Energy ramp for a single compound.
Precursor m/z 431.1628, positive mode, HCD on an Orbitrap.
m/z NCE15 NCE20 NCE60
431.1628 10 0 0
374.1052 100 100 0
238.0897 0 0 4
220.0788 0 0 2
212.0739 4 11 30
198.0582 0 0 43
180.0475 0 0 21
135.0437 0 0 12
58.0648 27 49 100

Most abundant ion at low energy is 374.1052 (C19H20NO5S+); at high energy it is 58.0648 (C3H8N+).
Question: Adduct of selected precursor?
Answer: [M+H]+
Question: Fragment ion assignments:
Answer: 374.1052 C19H20NO5S+; 212.0739 C10H14NO2S+; 198.0582 C9H12NO2S+; 180.0475 C9H10NOS+; 135.0437 C8H7O2+; 58.0648 C3H8N+
Question: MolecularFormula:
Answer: C22H26N2O5S
Question: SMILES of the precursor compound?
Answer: COC(=O)c1c(NC(=O)Cc2ccc3c(c2)OCO3)sc2c1CC(C)(C)NC2(C)C
